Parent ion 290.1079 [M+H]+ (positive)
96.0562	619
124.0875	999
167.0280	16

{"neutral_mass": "289.0997", "formula": "C13H15N5OS", "precursor_ion": "C13H16N5OS+", "fragments": "124.0875 C6H10N3+; 96.0562 C4H6N3+", "smiles": "CCn1nc(C)c(Cn2cnc3c(C)csc3c2=O)n1", "instrument": "Bruker timsTOF Pro 2", "collision_energy": "40 eV", "ccs": "167.7"}
